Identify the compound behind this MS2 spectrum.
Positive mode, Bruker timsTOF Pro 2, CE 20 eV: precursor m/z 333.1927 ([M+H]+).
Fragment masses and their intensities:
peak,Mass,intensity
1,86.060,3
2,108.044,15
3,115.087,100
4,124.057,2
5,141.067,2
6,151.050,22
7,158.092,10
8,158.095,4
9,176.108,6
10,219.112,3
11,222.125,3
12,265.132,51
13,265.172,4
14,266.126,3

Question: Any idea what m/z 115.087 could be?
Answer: C5H11N2O+
Question: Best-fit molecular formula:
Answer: C17H24N4O3
Question: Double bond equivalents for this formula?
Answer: 8
Question: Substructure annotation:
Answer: amide, urea, pyridine, pyrrolidine
Question: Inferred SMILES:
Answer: NC(=O)C1CCN(C(=O)NCc2cccnc2OC2CCCC2)C1
